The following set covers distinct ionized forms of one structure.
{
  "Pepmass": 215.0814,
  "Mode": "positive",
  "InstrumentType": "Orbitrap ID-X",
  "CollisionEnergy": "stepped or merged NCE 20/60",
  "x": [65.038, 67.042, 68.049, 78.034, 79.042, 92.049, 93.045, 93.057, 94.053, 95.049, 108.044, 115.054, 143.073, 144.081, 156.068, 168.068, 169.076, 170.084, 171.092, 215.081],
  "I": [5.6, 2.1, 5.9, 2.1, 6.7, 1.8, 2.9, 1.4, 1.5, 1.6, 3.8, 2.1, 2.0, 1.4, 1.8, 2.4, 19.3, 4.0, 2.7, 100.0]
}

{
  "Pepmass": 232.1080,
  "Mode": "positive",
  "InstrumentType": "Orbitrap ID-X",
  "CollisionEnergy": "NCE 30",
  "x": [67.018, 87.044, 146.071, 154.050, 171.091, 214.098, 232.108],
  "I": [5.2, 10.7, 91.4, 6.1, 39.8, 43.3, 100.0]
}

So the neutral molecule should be 214.0741 from 215.0814 as [M+H]+; 214.0742 from 232.1080 as [M+NH4]+.
1. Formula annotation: C12H10N2O2
2. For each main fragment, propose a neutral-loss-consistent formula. from the [M+NH4]+ precursor, 171.091 C11H11N2+
3. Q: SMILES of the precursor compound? O=C(O)c1ccc(Nc2cccnc2)cc1
